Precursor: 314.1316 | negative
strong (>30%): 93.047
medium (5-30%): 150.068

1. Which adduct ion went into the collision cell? [M-H]-
2. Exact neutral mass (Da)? 315.1383
3. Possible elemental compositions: C17H18FN3O2 (+1.8 ppm), C13H27Cl2NO3 (+6.6 ppm), C10H15F2N9O (+6.7 ppm); 34 CHNOPSFCl formulas within 10 ppm
4. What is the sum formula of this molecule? C17H18FN3O2
5. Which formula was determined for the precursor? C17H17FN3O2-
6. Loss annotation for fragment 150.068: C10H9FO
7. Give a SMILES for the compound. CCC(C(=O)NCC(=O)Nc1cccnc1)c1ccc(F)cc1
8. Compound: 2-(4-fluorophenyl)-N-{[(pyridin-3-yl)carbamoyl]methyl}butanamide
9. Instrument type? Bruker timsTOF Pro 2
10. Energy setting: 60 eV
11. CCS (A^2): 180.2
